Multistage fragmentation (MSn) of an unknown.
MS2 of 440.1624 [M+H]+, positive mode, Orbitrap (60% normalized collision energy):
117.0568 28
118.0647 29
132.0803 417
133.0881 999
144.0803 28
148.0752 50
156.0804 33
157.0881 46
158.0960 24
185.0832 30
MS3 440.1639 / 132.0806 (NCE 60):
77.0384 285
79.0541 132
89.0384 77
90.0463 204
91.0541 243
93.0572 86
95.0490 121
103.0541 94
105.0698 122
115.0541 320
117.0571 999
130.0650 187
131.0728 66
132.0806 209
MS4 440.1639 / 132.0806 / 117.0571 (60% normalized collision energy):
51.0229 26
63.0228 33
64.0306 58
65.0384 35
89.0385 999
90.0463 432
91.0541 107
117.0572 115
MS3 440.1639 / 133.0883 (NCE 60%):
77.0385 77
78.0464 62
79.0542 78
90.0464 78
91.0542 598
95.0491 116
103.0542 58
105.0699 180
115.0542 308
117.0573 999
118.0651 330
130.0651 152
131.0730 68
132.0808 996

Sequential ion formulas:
C23H26N3O4S+, minus C14H16N2O4S gives C9H10N+, minus CH3 gives C8H7N+
C23H26N3O4S+, minus C14H15N2O4S gives C9H11N+
formula	C23H25N3O4S
smiles	CCc1noc(NC(C)=O)c1-c1ccc(C)c(S(=O)(=O)N2CCCc3ccccc32)c1
name	N-{3-ETHYL-4-[4-METHYL-3-(1,2,3,4-TETRAHYDROQUINOLINE-1-SULFONYL)PHENYL]-1,2-OXAZOL-5-YL}ACETAMIDE
